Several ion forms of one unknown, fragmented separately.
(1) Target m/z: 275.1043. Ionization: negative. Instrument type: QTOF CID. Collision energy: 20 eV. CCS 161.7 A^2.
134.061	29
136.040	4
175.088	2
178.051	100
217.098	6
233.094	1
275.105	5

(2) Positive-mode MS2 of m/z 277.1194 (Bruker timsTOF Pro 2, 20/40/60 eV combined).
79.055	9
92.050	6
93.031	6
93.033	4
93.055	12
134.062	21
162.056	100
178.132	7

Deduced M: 276.1116 from 275.1043 as [M-H]-; 276.1121 from 277.1194 as [M+H]+.
So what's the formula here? C14H16N2O4. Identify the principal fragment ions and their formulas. from the [M+H]+ precursor, 162.056 C9H8NO2+; 134.062 C8H8NO+; 93.033 C6H5O+; 92.050 C6H6N+; 79.055 C6H7+. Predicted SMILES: C(=O)(COC(=O)c1cccc(NC(C)=O)c1)NCC=C.
